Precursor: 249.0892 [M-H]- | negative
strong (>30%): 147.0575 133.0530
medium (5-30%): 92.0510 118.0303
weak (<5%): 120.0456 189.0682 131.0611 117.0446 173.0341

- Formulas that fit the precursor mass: C11H19ClO4 (-2.8 ppm), C12H14N2O4 (+4.5 ppm), C9H18N2O4S (-9.0 ppm); 16 CHNOPSFCl formulas within 10 ppm
- Composition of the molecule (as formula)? C12H14N2O4
- Which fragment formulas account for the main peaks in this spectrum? 147.0575 C8H7N2O-; 133.0530 C8H7NO-; 120.0456 C7H6NO-; 118.0303 C7H4NO-; 92.0510 C6H6N-
- Compound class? Organic acids and derivatives / Carboxylic acids and derivatives
- Groups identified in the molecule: ester, amide, methoxy, benzene ring
- SMILES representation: N(C(C)=O)c1ccc(C(=O)NCC(=O)OC)cc1
- What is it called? methyl 2-[(4-acetamidophenyl)formamido]acetate
- Instrument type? Bruker timsTOF Pro 2
- Collision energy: 40 eV
- CCS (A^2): 163.3
